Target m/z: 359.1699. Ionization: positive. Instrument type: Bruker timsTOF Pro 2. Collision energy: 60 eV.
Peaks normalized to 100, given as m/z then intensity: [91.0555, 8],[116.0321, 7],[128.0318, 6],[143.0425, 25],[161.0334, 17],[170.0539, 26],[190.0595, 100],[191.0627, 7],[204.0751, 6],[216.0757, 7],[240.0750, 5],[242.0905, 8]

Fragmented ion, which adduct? [M+H]+. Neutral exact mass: 358.1617. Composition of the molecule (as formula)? C16H21F3N4O2. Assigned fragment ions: 242.0905 C11H11F3N3+, 204.0751 C8H9F3N3+, 190.0595 C7H7F3N3+. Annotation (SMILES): Cc1cc(C(F)(F)F)nc(N2CCC(C3OCCC3C(N)=O)CC2)n1. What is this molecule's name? (2R,3S)-2-{1-[4-methyl-6-(trifluoromethyl)pyrimidin-2-yl]piperidin-4-yl}oxolane-3-carboxamide.
